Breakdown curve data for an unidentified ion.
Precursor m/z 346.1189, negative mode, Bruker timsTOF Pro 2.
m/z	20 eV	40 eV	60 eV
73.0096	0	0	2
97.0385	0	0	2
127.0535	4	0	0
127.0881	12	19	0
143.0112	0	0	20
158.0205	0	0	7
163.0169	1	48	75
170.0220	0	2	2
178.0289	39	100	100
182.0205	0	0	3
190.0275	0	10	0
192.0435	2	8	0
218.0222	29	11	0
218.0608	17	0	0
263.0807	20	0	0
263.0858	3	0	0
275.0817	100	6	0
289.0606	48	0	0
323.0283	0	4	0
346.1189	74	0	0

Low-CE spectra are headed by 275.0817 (C12H11F4N2O-); high-CE spectra are headed by 178.0289 (C7H4F4N-).
adduct	[M-H]-
fragments	289.0606 C12H9F4N2O2-; 275.0817 C12H11F4N2O-; 263.0807 C11H11F4N2O-; 178.0289 C7H4F4N-; 163.0169 C7H3F4-; 143.0112 C7H2F3-; 127.0881 C6H11N2O-
formula	C15H17F4N3O2
smiles	CN(CC(=O)NC1CC1)C(=O)CNc1ccc(F)c(C(F)(F)F)c1
